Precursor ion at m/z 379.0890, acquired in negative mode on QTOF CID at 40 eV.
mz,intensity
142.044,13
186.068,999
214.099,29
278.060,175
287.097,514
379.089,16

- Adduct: [M-H]-
- Candidate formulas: C15H15F2N6O2P (+0.2 ppm), C16H20N4O3S2 (-3.7 ppm), C15H19ClF6O2 (-3.9 ppm), C15H17ClN6O4 (-9.7 ppm); 165 CHNOPSFCl formulas within 10 ppm
- What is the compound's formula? C16H20N4O3S2
- Which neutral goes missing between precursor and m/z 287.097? C2H4O2S
- Ring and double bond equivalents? 9
- Substructures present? amide; aniline nitrogen; sulfonamide; benzene ring
- Compound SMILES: Cc1cc(N2CCCS2(=O)=O)ccc1C(=O)Nc1nnc(C(C)C)s1
